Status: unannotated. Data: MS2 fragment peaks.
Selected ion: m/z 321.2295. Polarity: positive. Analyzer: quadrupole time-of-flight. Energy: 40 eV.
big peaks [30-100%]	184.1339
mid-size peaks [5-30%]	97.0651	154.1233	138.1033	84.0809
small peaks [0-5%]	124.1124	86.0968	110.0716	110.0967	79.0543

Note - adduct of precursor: [M+H]+. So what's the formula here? C17H28N4O2. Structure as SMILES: CC1CN(Cc2nnc(C3CCC3)n2C)CC2(CCOCC2)O1.
